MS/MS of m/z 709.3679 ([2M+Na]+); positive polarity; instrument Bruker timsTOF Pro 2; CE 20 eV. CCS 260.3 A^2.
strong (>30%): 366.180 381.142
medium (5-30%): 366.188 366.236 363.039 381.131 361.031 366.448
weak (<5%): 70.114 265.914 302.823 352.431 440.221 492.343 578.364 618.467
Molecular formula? C19H25N3O3.
